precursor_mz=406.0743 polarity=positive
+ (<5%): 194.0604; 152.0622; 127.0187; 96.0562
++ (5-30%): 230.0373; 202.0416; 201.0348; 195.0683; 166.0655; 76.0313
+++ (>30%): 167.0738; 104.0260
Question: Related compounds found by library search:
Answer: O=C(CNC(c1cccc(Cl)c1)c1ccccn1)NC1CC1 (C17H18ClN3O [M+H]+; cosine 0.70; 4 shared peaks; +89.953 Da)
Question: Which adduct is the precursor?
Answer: [M+H]+
Question: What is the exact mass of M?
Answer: 405.0662
Question: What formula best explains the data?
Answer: C17H16ClN5O3S
Question: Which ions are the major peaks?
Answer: 96.0562 C4H6N3+; 76.0313 C6H4+
Question: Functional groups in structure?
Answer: amide, aniline nitrogen, sulfonamide, benzene ring, aryl chloride
Question: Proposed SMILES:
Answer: Cn1ncnc1CNC(=O)c1ccc(S(=O)(=O)Nc2ccccc2Cl)cc1
Question: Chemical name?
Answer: 4-[(2-chlorophenyl)sulfamoyl]-N-[(1-methyl-1H-1,2,4-triazol-5-yl)methyl]benzamide
Question: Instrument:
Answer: Bruker timsTOF Pro 2
Question: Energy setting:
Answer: 60 eV
Question: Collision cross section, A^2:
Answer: 199.3
